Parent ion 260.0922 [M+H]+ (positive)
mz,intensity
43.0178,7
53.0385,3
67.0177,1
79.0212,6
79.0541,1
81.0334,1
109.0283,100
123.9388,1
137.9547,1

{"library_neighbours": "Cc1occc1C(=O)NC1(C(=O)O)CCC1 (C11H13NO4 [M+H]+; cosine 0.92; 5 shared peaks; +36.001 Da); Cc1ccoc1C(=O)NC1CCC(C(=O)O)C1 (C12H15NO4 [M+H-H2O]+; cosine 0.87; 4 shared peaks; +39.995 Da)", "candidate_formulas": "C6H15ClFN5O3 (+0.7 ppm), C14H13NO4 (+1.8 ppm), C15H9N5 (-3.4 ppm); 10 CHNOPSFCl formulas within 5 ppm", "formula": "C14H13NO4", "rdbe": "9", "smiles": "c1(C(=O)Nc2ccc(C(=O)O)c(C)c2)ccoc1C", "instrument": "Orbitrap ID-X", "collision_energy": "NCE 60%"}
